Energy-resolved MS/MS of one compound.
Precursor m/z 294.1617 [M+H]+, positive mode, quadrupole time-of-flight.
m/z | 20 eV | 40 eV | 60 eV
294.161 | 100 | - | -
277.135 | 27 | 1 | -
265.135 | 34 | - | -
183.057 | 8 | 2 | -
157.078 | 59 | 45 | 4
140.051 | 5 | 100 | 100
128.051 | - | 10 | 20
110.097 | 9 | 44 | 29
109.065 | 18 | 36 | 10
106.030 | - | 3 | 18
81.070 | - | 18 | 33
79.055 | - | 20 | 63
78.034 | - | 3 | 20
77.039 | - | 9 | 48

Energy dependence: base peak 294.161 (C15H21FN3O2+) at low CE -> 140.051 (C7H7FNO+) at high CE.
Interpreted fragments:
277.135 C15H18FN2O2+; 265.135 C14H18FN2O2+; 157.078 C7H10FN2O+; 140.051 C7H7FNO+; 128.051 C6H7FNO+; 110.097 C7H12N+; 109.065 C7H9O+; 81.070 C6H9+
What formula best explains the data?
C15H20FN3O2
Inferred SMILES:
COc1ccnc(CNC(=O)C2NCC23CCCC3)c1F
